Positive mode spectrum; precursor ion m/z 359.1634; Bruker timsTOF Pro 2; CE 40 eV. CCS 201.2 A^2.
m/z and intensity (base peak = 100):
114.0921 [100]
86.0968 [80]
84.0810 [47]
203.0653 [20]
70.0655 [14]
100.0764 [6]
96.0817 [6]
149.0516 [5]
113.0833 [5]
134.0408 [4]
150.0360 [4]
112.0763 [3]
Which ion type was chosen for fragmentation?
[M+H]+
Neutral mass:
358.1554
Fragment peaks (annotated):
114.0921 C6H12NO+, 100.0764 C5H10NO+, 86.0968 C5H12N+, 84.0810 C5H10N+, 70.0655 C4H8N+
Composition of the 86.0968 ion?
C5H12N+
Precursor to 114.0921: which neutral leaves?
C11H8FN5O
Give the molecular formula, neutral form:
C17H19FN6O2
Sum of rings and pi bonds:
11
Write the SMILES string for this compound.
CC1CN(C)CC(c2nc(-c3ccc(Cn4cncn4)c(F)c3)no2)O1
